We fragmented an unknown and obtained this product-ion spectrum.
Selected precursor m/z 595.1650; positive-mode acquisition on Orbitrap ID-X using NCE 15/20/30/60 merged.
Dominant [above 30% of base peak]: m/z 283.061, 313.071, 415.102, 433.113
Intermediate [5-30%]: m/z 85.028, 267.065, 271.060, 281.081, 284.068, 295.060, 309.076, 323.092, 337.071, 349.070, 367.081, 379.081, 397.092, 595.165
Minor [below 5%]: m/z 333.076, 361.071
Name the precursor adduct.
[M+H]+
Computed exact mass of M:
594.1585
Precursor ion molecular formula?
C27H31O15+
Label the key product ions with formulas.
433.113 C21H21O10+, 415.102 C21H19O9+, 397.092 C21H17O8+, 367.081 C20H15O7+, 337.071 C19H13O6+, 313.071 C17H13O6+, 309.076 C18H13O5+, 283.061 C16H11O5+
What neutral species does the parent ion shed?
C6H10O5 (an anhydrohexose) to 433.113; C6H12O6 (a hexose) to 415.102
Give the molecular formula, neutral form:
C27H30O15
Total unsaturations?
13
Best-matching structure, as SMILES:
O=c1cc(-c2ccc(O)cc2)oc2cc(O)c(C3OC(CO)C(O)C(O)C3OC3OC(CO)C(O)C(O)C3O)c(O)c12
Record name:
Meloside A
